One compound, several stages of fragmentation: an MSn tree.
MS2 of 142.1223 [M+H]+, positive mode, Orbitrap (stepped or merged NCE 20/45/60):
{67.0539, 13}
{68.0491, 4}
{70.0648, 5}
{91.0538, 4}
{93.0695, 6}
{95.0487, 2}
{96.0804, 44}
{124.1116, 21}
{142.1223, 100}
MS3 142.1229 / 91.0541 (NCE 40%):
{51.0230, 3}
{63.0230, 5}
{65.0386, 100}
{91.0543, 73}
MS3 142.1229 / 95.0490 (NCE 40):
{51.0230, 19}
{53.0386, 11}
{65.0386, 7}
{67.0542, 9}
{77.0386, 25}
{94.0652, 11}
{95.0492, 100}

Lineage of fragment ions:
C8H16NO+, minus CH9NO gives C7H7+
C8H16NO+, minus C2H9N gives C6H7O+
Which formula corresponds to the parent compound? C8H15NO. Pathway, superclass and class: Alkaloids > Ornithine alkaloids. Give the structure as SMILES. C1C(O)CC2CCC1N2C. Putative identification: Tropine.
